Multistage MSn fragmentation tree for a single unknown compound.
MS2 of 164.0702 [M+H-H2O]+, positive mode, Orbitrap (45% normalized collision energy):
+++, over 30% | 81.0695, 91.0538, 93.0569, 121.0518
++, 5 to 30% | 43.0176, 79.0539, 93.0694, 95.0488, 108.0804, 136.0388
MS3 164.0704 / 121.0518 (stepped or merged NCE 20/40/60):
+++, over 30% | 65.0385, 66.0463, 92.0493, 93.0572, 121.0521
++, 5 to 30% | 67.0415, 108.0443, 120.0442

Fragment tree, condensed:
C9H10NO2+, minus C2H3O gives C7H7NO+
Q: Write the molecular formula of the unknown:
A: C9H11NO3
Q: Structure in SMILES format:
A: CC(C)c1ccc(C(=O)O)c(=O)[nH]1
